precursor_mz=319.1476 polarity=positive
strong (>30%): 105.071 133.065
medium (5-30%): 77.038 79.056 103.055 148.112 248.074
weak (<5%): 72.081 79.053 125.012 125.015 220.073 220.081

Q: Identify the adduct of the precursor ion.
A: [M+H]+
Q: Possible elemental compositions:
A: C17H22N2O2S (+0.4 ppm), C12H25F2O5P (-1.4 ppm), C19H23ClO2 (+5.2 ppm), C9H18F4N6O2 (-7.6 ppm), C11H22ClF3N4O (-9.7 ppm); 46 CHNOPSFCl formulas within 10 ppm
Q: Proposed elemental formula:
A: C17H22N2O2S
Q: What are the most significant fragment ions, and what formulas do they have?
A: 248.074 C13H14NO2S+; 148.112 C10H14N+; 133.065 C9H9O+; 105.071 C8H9+; 103.055 C8H7+; 77.038 C6H5+
Q: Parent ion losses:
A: C4H9N (pyrrolidine) to 248.074
Q: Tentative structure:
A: C1CCCN1C(=O)C1CSCN1C(=O)c1ccc(C)c(C)c1
Q: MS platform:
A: Bruker timsTOF Pro 2
Q: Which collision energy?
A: stepped 20/40/60 eV
Q: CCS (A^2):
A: 250.2
